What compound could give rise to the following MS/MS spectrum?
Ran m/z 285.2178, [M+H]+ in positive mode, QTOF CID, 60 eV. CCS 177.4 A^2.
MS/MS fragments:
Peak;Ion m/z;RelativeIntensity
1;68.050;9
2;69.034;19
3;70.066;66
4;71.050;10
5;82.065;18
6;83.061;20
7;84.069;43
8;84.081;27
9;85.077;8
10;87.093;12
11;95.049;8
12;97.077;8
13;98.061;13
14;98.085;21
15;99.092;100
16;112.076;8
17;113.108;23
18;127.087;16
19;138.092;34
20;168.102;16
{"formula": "C15H28N2O3", "smiles": "CC(C)(C)C(O)CN1CCN(C(=O)C2CCOC2)CC1"}
